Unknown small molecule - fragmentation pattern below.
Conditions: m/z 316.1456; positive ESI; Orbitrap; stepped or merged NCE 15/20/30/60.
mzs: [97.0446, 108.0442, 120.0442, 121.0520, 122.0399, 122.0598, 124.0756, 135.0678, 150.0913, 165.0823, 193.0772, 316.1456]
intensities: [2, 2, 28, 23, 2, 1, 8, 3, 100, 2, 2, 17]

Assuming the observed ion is [M+H]+, M is 316.1456 - 1.0073 = 315.1383 Da.
Note: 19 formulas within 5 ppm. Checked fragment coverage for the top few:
C17H18FN3O2 +0.1 ppm, 100%
C14H19F2N3O3 -3.6 ppm, 100%
C10H15F2N9O +5.0 ppm, 100%
Fragments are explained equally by C17H18FN3O2 and C14H19F2N3O3; identified formula C17H18FN3O2 (+0.1 ppm, RDBE 10).
Explained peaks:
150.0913 C9H12NO+, loss of C8H7FN2O
124.0756 C7H10NO+, loss of C10H9FN2O
121.0520 C7H7NO+, loss of C10H12FN2O
120.0442 C7H6NO+, loss of C10H13FN2O
The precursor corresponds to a C17H18FN3O2 species with structure COc1ccccc1NC(C)C(=O)NN=Cc1ccc(F)cc1.
